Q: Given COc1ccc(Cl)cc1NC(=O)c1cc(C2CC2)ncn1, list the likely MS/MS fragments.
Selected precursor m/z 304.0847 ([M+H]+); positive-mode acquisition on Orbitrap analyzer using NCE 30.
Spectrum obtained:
tall [over 30%]: [286.0758, 304.0868]
medium [5 to 30%]: [119.0606, 261.0685]
